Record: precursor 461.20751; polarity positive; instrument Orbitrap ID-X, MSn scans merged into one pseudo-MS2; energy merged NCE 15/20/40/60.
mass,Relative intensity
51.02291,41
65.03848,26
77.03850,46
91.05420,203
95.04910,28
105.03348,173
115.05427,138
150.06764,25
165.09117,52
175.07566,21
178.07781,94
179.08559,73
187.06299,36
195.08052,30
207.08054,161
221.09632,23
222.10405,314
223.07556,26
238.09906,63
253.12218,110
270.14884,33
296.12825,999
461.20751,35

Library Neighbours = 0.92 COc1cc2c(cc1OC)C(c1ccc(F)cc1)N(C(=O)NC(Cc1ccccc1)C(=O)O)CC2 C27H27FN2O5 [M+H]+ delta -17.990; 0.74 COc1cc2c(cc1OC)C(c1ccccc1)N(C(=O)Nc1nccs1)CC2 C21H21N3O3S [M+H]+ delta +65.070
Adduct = [M+H]+
Formula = C27H28N2O5
Fragments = 296.12825 C18H18NO3+; 222.10405 C16H14O+; 207.08054 C15H11O+; 105.03348 C7H5O+; 91.05420 C7H7+
Class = Carboxylic acids and derivatives
Smiles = c1cccc(CC(NC(=O)N2CCc3cc(OC)c(OC)cc3C2c2ccccc2)C(=O)O)c1
